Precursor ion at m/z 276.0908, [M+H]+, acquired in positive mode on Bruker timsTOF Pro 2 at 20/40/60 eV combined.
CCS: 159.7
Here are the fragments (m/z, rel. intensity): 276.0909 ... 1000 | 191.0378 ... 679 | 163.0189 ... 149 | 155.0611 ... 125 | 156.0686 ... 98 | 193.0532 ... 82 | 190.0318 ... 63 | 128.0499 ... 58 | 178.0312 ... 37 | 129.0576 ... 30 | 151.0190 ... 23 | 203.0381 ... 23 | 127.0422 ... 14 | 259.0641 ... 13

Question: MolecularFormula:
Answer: C14H14ClN3O
Question: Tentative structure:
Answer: CN(c1ccnc2c(Cl)cccc12)C1CCNC1=O
